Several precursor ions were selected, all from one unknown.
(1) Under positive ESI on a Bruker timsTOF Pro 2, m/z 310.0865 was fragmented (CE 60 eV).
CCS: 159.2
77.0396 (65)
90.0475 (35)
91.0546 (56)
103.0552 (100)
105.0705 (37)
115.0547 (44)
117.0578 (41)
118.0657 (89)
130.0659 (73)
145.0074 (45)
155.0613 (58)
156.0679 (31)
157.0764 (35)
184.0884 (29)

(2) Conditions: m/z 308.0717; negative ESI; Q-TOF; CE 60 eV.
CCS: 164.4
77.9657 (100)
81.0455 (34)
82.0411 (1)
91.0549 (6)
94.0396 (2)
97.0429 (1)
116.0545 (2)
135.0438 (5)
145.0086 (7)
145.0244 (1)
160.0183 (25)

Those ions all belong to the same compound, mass 309.0792 from 310.0865 as [M+H]+; 309.0790 from 308.0717 as [M-H]-.
Question: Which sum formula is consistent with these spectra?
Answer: C13H15N3O4S
Question: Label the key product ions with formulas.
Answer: from the [M+H]+ precursor, 130.0659 C9H8N+; 118.0657 C8H8N+; 103.0552 C8H7+; 91.0546 C7H7+; 77.0396 C6H5+
Question: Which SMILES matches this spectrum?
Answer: c1(S(=O)(=O)NCCc2cccc(C(=O)O)c2)ccnn1C
